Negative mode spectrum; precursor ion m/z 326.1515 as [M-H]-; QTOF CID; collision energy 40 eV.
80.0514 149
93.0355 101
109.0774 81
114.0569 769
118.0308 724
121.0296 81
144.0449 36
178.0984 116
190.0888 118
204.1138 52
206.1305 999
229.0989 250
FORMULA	C18H21N3O3
RDBE	10
SMILES	Cn1cccc1CNC(=O)C1CCCN1C(=O)c1ccccc1O
